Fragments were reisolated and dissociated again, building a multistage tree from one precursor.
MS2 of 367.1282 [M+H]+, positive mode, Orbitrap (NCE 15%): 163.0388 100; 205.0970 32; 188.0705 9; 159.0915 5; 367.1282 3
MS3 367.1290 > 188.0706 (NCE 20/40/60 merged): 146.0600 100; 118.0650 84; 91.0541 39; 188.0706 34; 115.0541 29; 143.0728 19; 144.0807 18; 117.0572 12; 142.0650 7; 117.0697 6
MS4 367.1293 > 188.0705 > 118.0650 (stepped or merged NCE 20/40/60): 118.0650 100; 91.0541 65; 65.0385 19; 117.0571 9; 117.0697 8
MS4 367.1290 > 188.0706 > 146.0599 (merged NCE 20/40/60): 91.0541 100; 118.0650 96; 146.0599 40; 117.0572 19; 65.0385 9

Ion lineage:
C20H19N2O5+ -(C9H9NO3)-> C11H10NO2+ -(C3H2O2)-> C8H8N+
C20H19N2O5+ -(C9H9NO3)-> C11H10NO2+ -(C2H2O)-> C9H8NO+
formula	C20H18N2O5
name	N-Caffeoyltryptophan
smiles	O=C(C=Cc1ccc(O)c(O)c1)NC(Cc1c[nH]c2ccccc12)C(=O)O
main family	Rubiaceae
